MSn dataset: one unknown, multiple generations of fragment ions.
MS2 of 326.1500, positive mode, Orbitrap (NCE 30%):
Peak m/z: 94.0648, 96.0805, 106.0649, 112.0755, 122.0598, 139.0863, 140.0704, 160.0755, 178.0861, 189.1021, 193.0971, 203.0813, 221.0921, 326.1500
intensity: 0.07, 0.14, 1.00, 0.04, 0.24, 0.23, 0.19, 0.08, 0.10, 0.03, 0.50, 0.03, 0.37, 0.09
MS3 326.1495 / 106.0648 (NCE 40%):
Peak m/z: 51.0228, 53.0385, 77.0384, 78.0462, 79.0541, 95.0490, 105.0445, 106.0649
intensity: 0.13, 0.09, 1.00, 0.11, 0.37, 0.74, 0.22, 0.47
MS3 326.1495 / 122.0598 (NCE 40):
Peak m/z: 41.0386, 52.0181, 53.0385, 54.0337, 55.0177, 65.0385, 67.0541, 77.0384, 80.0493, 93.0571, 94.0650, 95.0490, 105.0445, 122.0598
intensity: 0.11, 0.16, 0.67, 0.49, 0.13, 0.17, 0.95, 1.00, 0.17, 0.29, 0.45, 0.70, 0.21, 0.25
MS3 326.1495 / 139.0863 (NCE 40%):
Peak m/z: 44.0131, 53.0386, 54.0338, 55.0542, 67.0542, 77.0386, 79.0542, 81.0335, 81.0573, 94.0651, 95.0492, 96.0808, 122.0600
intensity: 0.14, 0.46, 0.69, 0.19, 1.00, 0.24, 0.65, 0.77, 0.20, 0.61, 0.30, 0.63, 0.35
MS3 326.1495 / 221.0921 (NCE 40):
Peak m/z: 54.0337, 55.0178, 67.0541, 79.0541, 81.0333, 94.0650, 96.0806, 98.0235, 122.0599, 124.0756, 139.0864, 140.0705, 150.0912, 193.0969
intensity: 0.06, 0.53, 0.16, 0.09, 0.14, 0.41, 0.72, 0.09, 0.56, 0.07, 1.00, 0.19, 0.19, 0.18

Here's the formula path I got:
C18H20N3O3+, minus C11H12N2O3 gives C7H8N+
C18H20N3O3+, minus C11H12N2O2 gives C7H8NO+
C18H20N3O3+, minus C11H9NO2 gives C7H11N2O+
C18H20N3O3+, minus C7H7N gives C11H13N2O3+
{"adduct": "[M+H]+", "formula": "C18H19N3O3", "smiles": "c1cccc(N2CC(C(=O)Nc3onc4c3CCCC4)CC2=O)c1"}
